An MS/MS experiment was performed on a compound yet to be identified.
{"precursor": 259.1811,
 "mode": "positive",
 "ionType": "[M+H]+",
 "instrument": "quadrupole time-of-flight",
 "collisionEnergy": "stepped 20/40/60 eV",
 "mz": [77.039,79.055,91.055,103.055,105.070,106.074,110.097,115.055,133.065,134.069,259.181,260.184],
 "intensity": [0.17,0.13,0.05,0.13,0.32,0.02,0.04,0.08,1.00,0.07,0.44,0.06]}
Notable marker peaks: 91.055 = benzyl/tropylium; 77.039 = phenyl. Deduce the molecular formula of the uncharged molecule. C16H22N2O. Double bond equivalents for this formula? 7. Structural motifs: amide; primary amine; benzene ring; pyrrolidine. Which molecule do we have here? 2-(2-ethylbenzoyl)-octahydrocyclopenta[c]pyrrol-4-amine. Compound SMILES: c1ccc(C(=O)N2CC3CCC(N)C3C2)c(CC)c1.
